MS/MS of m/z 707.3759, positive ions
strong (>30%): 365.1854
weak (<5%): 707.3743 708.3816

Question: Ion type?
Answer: [2M+Na]+
Question: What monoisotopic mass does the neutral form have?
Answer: 342.1943
Question: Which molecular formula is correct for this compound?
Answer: C20H26N2O3
Question: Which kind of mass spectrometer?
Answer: Bruker timsTOF Pro 2
Question: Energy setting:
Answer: 20 eV
Question: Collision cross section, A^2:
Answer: 243.2
